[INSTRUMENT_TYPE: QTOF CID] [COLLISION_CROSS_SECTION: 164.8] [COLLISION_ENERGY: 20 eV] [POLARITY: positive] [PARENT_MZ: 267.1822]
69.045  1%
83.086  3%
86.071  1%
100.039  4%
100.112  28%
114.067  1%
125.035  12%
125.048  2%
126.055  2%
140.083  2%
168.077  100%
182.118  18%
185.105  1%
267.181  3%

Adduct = [M+H]+
Formula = C13H22N4O2
Fragments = 168.077 C7H10N3O2+, 125.035 C5H5N2O2+, 100.112 C6H14N+
Smiles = O=C(CCc1nc(N(C)C)no1)NC1(C(C)C)CC1
Name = 3-[3-(dimethylamino)-1,2,4-oxadiazol-5-yl]-N-[1-(propan-2-yl)cyclopropyl]propanamide
